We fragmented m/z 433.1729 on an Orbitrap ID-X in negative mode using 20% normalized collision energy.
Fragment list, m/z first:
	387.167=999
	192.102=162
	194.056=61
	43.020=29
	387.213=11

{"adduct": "[M+HCOO]-", "neutral_mass": "388.1747", "candidate_formulas": "C19H24N4O5 (+0.1 ppm), C19H30ClFN2OS (-1.1 ppm), C12H21FN10O4 (+4.0 ppm); 47 CHNOPSFCl formulas within 5 ppm", "formula": "C19H24N4O5", "groups": "ester; amide; methoxy; benzene ring; pyrazole", "smiles": "O(C)c1nn(C)cc1C(=O)NCC(=O)Nc1ccc(C(=O)OCCCC)cc1"}
